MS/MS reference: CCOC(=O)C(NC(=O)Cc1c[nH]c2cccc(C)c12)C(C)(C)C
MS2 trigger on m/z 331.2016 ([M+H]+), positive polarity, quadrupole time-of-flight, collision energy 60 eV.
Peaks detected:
{"ms2": [[86.096, 10, "C5H12N+"], [91.054, 5], [115.055, 7, "C9H7+"], [117.065, 3], [128.051, 3, "C9H6N+"], [142.066, 4, "C10H8N+"], [143.074, 12, "C10H9N+"], [144.081, 100, "C10H10N+"]]}
